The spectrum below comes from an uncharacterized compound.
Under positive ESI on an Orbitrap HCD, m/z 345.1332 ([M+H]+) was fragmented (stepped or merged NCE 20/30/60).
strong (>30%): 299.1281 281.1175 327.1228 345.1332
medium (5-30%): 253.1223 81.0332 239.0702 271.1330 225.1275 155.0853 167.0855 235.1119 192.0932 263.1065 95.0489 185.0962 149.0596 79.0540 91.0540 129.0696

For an [M+H]+ ion, the uncharged species has mass 345.1332 - 1.0073 = 344.1259 Da.
5 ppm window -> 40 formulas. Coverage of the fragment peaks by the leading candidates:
C19H20O6 -0.2 ppm, 98%
C10H22FN4O6P -0.5 ppm, 94%
C9H18F2N6O6 +1.0 ppm, 95%
C12H20N6O4S -2.2 ppm, 98%
Equal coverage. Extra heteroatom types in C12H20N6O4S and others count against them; C19H20O6 stands (-0.2 ppm, RDBE 10).
Fragment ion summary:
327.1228 C19H19O5+, loss of water (H2O)
299.1281 C18H19O4+, loss of formic acid (or H2O + CO) (CH2O2)
281.1175 C18H17O3+, loss of CH4O3
271.1330 C17H19O3+, loss of C2H2O3
253.1223 C17H17O2+, loss of C2H4O4
239.0702 C15H11O3+, loss of C4H10O3
81.0332 C5H5O+, loss of C14H16O5
Identify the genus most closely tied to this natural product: Teucrium
Conclusion: Teucrin A, C19H20O6, CC1C(O)C2OC(=O)C3=C2C(CCC3)C12CC(c1ccoc1)OC2=O.
